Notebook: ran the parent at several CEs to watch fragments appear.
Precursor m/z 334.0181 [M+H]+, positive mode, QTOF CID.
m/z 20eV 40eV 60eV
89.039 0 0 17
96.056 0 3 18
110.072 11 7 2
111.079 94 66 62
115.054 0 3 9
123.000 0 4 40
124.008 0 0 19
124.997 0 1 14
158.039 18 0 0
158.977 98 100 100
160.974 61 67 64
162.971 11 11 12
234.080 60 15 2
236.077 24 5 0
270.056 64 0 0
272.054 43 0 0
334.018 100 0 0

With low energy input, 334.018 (C12H14Cl2N3O2S+) is the prominent product ion; with high energy input, 158.977 (C7H5Cl2+) is.
Q: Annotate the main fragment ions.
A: 158.977 C7H5Cl2+, 158.039 C5H8N3OS+, 124.008 C7H5Cl+, 123.000 C7H4Cl+, 110.072 C5H8N3+, 96.056 C4H6N3+, 89.039 C7H5+
Q: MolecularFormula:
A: C12H13Cl2N3O2S
Q: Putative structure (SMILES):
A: CCc1nc(CS(=O)(=O)Cc2c(Cl)cccc2Cl)n[nH]1
